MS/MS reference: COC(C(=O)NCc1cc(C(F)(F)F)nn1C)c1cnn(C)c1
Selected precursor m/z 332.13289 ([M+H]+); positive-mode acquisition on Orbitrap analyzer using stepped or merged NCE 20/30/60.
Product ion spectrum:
68.04914 47
94.05228 51
95.06010 392 C5H7N2+
109.03943 47 C5H5N2O+
111.05501 91 C5H7N2O+
123.05507 114 C6H7N2O+
123.07878 35 C6H9N3+
125.07072 63 C6H9N2O+
131.04133 48 C5H5F2N2+
145.05694 71 C6H7F2N2+
158.05224 127 C6H6F2N3+
163.04762 422 C6H6F3N2+
223.07902 42
232.09921 106
243.08526 67
252.10536 140 C11H12F2N5+
260.09393 56 C12H11FN5O+
280.10035 195 C12H12F2N5O+
312.12642 999 C13H16F2N5O2+
332.13260 96 C13H17F3N5O2+
